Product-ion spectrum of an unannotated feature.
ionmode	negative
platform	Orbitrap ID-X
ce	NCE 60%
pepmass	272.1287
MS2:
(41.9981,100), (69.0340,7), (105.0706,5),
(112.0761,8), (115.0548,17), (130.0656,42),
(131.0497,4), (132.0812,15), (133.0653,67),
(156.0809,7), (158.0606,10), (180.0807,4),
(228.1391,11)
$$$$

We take [M-H]-, so the intact neutral weighs 272.1287 + 1.0073 = 273.1360 Da.
Entry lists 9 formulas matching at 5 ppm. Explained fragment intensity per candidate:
C10H20N5O2P +1.9 ppm, 89%
C16H19NO3 -1.9 ppm, 100%
C7H21FN5O3P -2.3 ppm, 98%
C9H16FN7O2 +3.8 ppm, 96%
C9H19N7OS -4.4 ppm, 89%
Fragment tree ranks C16H19NO3 first (-1.9 ppm, RDBE 8).
The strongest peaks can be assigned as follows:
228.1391 C15H18NO-, loss of carbon dioxide (CO2)
158.0606 C10H8NO-, loss of C6H10O2
133.0653 C9H9O-, loss of C7H9NO2
132.0812 C9H10N-, loss of C7H8O3
130.0656 C9H8N-, loss of C7H10O3
115.0548 C9H7-, loss of C7H11NO3
41.9981 CNO-, loss of C15H18O2; cyanate
The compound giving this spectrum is 2-(1-ethylcyclopropanecarbonyl)-1,2,3,4-tetrahydroisoquinoline-5-carboxylic acid, C16H19NO3, SMILES CCC1(C(=O)N2CCc3c(cccc3C(=O)O)C2)CC1.
